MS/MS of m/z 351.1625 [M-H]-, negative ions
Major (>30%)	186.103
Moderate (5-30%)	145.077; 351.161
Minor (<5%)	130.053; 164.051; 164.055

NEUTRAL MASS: 352.1699
FORMULA: C20H21FN4O
FRAGMENTS: 186.103 C11H12N3-, 145.077 C9H9N2-
SMILES: Cc1nn(-c2ccccc2)c(C)c1NC(=O)NC(C)c1ccc(F)cc1
INSTRUMENT: Bruker timsTOF Pro 2
COLLISION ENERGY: 20 eV
CCS: 193.7
